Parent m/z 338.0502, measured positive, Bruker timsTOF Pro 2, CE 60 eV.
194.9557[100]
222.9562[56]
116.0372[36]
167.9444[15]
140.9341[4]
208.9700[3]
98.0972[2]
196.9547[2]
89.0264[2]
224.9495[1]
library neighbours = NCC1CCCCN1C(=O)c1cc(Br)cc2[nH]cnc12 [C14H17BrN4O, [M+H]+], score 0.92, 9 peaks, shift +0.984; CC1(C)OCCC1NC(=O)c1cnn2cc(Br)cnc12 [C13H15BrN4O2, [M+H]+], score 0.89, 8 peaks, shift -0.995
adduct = [M+H]+
formula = C14H16BrN3O2
precursor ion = C14H17BrN3O2+
fragments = 194.9557 C7H4BrN2+; 116.0372 C7H4N2+
rdbe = 8
smiles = CN(CC1(O)CCC1)C(=O)c1cc(Br)cc2[nH]cnc12
